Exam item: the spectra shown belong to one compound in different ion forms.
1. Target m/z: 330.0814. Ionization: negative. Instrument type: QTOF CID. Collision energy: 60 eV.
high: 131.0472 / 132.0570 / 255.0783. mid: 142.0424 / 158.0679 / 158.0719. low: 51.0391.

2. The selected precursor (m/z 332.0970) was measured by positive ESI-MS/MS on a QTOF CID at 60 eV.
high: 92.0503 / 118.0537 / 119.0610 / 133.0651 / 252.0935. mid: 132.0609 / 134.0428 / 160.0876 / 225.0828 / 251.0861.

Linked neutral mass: 331.0887 from 330.0814 as [M-H]-, 331.0897 from 332.0970 as [M+H]+
Question: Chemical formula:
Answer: C17H15ClFN3O
Question: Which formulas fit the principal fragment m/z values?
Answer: from the [M+H]+ precursor, 252.0935 C15H11FN3+, 133.0651 C9H9O+
Question: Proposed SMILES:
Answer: Fc1ccc(C2CN(c3nc4ccccc4[nH]3)CCO2)c(Cl)c1
Question: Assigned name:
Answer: 2-[2-(2-chloro-4-fluorophenyl)morpholin-4-yl]-1H-1,3-benzodiazole
